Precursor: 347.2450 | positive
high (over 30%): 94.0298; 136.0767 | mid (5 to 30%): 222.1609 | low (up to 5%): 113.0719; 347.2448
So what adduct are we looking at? [M+H]+
Which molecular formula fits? C19H30N4O2
Precursor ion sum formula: C19H31N4O2+
Q: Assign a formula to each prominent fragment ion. 222.1609 C12H20N3O+, 136.0767 C8H10NO+, 94.0298 C5H4NO+
To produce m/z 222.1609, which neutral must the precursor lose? C7H11NO
Which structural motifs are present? amide; urea; piperazine
Write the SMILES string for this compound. CC(C)n1cccc1C(=O)N1CCN(C(=O)NC2CCCCC2)CC1
Instrument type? Bruker timsTOF Pro 2
Collision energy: 20/40/60 eV combined
Collision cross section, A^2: 182.4
